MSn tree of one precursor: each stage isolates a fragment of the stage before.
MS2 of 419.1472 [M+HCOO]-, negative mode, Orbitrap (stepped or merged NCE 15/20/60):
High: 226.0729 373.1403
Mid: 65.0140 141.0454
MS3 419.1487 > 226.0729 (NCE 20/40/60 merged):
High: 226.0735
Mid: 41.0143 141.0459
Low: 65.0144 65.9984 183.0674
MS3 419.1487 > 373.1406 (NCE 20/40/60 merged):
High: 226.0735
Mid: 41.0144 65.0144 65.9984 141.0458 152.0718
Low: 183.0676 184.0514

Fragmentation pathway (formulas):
C21H19N6O4- -(C10H11NO3)-> C11H8N5O-
C21H19N6O4- -(CH2O2)-> C20H17N6O2-
FORMULA: C20H18N6O2
SMILES: NC(=O)CC(Nc1nc2c(cnn2-c2ccccc2)c(=O)[nH]1)c1ccccc1
